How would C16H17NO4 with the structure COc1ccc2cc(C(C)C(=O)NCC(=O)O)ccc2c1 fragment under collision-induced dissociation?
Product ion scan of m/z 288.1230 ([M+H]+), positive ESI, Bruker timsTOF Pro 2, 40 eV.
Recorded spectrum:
<m_z>142.078 152.063 153.071 154.078 155.086 169.066 170.073 185.097</m_z>
<abundance>7 6 30 27 18 9 77 100</abundance>
